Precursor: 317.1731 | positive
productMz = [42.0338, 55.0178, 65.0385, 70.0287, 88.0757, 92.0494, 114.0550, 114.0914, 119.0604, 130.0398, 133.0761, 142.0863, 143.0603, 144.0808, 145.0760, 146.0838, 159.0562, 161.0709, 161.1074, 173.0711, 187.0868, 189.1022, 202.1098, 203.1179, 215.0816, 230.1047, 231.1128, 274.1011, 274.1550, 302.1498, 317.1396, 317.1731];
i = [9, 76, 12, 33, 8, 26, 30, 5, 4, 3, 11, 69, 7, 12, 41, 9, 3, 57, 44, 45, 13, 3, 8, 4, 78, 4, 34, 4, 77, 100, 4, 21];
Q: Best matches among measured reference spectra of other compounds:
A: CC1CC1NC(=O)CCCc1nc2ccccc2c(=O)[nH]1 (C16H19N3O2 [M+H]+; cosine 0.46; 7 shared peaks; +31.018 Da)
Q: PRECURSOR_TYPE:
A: [M]+
Q: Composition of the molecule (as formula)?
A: C17H23N3O3
Q: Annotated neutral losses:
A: CH3 (a methyl radical) to 302.1498
Q: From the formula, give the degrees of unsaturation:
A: 8
Q: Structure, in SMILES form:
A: CC1(C)Nc2ccccc2N(CCC(=O)N2CCOCC2)C1=O
Q: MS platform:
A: Orbitrap ID-X, MSn scans merged into one pseudo-MS2
Q: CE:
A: stepped or merged NCE 20/30/40/60
